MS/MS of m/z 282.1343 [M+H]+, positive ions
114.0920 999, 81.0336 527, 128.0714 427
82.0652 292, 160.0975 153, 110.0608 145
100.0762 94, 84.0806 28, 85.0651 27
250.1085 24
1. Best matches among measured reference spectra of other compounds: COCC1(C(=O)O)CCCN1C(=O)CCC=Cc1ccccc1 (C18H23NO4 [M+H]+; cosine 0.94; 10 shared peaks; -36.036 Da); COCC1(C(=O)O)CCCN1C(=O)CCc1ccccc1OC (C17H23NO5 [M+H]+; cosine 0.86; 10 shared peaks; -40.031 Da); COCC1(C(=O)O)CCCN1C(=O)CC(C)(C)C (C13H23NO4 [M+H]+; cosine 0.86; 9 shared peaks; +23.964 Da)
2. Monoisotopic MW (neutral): 281.1263
3. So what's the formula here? C14H19NO5
4. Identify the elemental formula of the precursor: C14H20NO5+
5. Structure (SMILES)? COCC1(C(=O)O)CCCN1C(=O)CCc1ccco1
6. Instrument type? Bruker timsTOF Pro 2
7. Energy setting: 40 eV
8. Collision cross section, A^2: 156.1
